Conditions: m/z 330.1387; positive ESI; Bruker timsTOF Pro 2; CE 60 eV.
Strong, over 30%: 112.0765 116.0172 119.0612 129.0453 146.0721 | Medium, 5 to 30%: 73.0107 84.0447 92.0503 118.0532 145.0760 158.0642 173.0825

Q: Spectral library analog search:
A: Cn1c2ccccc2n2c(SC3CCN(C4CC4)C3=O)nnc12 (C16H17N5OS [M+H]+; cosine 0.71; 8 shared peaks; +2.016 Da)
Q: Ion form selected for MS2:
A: [M+H]+
Q: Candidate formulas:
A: C16H19N5OS (+1.2 ppm), C12H27NO5S2 (-5.0 ppm), C12H21F2NO7 (+8.6 ppm), C14H29Cl2NOS (-9.9 ppm); 46 CHNOPSFCl formulas within 10 ppm
Q: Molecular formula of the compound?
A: C16H19N5OS
Q: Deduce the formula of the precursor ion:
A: C16H20N5OS+
Q: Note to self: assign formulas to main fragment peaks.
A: 173.0825 C9H9N4+, 116.0172 C4H6NOS+, 112.0765 C6H10NO+
Q: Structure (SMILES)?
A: CC(C)N1CCC(Sc2nnc3n(C)c4ccccc4n23)C1=O
